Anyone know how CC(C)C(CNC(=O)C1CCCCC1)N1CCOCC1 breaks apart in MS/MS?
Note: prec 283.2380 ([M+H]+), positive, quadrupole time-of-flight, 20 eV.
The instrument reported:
83.0856 3
111.0810 6
112.1126 7
128.1076 3
140.1075 3
196.1704 90
283.2387 100
